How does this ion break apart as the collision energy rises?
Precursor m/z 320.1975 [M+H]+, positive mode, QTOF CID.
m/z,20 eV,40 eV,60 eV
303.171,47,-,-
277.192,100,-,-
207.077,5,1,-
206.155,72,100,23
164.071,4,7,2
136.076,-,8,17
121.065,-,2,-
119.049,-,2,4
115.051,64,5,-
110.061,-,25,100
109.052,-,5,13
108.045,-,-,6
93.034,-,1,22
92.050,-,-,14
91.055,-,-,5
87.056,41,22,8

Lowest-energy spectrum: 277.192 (C16H25N2O2+) on top. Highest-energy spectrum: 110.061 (C6H8NO+) on top.
1. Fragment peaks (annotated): 303.171 C17H23N2O3+, 277.192 C16H25N2O2+, 206.155 C13H20NO+, 136.076 C8H10NO+, 115.051 C4H7N2O2+, 110.061 C6H8NO+, 109.052 C6H7NO+, 93.034 C6H5O+
2. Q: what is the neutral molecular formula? C17H25N3O3
3. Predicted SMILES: C1CCCCC1COc1ccc(NC(=O)C(C)NC(N)=O)cc1
